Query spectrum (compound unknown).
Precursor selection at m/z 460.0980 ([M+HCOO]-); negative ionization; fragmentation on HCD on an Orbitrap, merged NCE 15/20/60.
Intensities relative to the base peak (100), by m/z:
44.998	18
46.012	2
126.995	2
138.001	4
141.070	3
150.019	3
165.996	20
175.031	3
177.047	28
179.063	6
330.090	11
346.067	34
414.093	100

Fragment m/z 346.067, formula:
C18H17ClNO2S-
Losses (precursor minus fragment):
CH2O2 (formic acid from the adduct) to 414.093
Write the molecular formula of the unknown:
C22H22ClNO3S
In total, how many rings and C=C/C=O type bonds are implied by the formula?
12
Compound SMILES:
O=C(NCC(O)(c1ccsc1)c1ccco1)C1(c2ccc(Cl)cc2)CCCC1
